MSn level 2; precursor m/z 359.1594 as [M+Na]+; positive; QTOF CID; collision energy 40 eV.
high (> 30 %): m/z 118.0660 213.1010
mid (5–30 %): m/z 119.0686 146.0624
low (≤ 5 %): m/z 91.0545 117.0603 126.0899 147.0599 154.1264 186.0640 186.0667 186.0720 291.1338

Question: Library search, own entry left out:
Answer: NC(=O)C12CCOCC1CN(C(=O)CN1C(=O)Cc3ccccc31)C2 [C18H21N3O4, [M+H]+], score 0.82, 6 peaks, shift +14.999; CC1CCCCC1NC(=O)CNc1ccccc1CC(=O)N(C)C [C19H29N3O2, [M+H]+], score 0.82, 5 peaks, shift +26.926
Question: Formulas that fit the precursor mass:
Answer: C18H20N6O (+1.0 ppm), C16H25N4O2P (-4.0 ppm), C15H26F2N2O2S (+5.6 ppm), C20H29ClS (+6.9 ppm); 41 CHNOPSFCl formulas within 10 ppm
Question: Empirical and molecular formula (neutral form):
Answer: C18H20N6O
Question: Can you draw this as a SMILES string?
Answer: c1ccccc1-n1nnnc1CNc1ccccc1CC(=O)N(C)C
